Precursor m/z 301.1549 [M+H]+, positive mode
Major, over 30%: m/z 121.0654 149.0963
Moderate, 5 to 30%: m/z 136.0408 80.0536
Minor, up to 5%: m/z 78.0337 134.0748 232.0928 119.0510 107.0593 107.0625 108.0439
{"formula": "C17H20N2O3", "precursor_ion": "C17H21N2O3+", "rdbe": "9", "groups": "amide; methoxy; benzene ring; pyridine", "smiles": "CCC(NC(=O)Cn1ccccc1=O)c1ccc(OC)cc1", "name": "N-[1-(4-methoxyphenyl)propyl]-2-(2-oxo-1,2-dihydropyridin-1-yl)acetamide", "instrument": "Bruker timsTOF Pro 2", "collision_energy": "40 eV", "ccs": "258.0"}
